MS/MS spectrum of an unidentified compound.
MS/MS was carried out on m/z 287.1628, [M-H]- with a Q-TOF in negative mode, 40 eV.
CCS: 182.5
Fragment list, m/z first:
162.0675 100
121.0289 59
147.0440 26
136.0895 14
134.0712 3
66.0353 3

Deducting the [M-H]- adduct from the precursor gives 287.1628 + 1.0073 = 288.1701 Da.
14 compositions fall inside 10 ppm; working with C14H20N6O (+0.8 ppm; RDBE 8).
Sub-formulas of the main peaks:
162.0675 C8H8N3O-, loss of C6H11N3
136.0895 C7H10N3-, loss of C7H9N3O
134.0712 C7H8N3-, loss of C7H11N3O
Everything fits 1-[3-(2-methylcyclopropyl)-1H-pyrazol-5-yl]-3-[1-(propan-2-yl)-1H-pyrazol-3-yl]urea, C14H20N6O, SMILES CC1CC1c1cc(NC(=O)Nc2ccn(C(C)C)n2)[nH]n1.
